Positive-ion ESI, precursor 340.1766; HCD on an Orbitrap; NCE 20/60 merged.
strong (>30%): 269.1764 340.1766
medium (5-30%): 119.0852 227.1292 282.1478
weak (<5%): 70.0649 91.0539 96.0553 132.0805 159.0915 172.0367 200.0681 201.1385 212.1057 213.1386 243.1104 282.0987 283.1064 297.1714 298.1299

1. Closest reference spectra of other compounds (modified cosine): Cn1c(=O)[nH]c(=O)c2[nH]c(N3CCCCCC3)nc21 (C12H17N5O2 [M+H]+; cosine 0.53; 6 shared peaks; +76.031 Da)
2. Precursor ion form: [M+H]+
3. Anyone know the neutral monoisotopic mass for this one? 339.1695
4. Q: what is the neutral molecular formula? C18H21N5O2
5. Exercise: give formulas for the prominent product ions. 119.0852 C9H11+
6. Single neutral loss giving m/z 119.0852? C9H11N5O2
7. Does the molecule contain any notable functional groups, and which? aniline nitrogen; benzene ring; imidazole; pyrimidine
8. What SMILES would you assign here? c12c(=O)[nH]c(=O)n(C)c1nc1n2CC(C)CN1c1cc(C)cc(C)c1
